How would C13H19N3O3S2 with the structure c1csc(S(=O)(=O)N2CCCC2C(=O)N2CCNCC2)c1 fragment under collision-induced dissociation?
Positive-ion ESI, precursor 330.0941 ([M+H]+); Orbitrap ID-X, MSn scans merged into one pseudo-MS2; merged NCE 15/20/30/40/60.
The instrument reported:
strong (>30%): 330.094 [C13H20N3O3S2+] 216.015 [C8H10NO2S2+] 146.957 [C4H3O2S2+]
medium (5-30%): 98.990 82.995 [C4H3S+] 55.018 [C3H3O+]
weak (<5%): 246.091 [C9H16N3O3S+] 111.001 87.091 [C4H11N2+] 70.995 70.065 [C4H8N+] 44.979
